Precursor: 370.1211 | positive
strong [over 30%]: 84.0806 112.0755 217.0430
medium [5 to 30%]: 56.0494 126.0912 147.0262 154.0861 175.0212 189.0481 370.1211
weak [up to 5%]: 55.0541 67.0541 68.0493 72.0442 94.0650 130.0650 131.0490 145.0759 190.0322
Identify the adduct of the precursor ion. [M+H]+. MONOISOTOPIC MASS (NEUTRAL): 369.1147. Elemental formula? C19H19N3O3S. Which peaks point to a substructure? 84.0806 = tetrahydropyridinium (piperidine type). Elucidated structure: CC(=O)N1CCC(C(=O)Nc2nc(-c3cc4ccccc4o3)cs2)CC1. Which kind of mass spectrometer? Orbitrap ID-X. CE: stepped or merged NCE 20/30/60.
